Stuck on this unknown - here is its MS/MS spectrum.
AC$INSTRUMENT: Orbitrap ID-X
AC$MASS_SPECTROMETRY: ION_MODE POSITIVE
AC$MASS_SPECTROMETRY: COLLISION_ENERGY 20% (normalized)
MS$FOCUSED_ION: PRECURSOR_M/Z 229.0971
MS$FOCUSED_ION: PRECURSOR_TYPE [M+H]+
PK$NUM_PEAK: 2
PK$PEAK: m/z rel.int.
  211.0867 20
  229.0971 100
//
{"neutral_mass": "228.0899", "precursor_ion": "C13H13N2O2+", "fragments": "211.0867 C13H11N2O+", "neutral_losses": "H2O (water) to 211.0867", "formula": "C13H12N2O2", "rdbe": "9", "groups": "carboxylic acid, benzene ring, pyrazole", "smiles": "O=C(O)c1nn(-c2ccccc2)c2c1CCC2"}
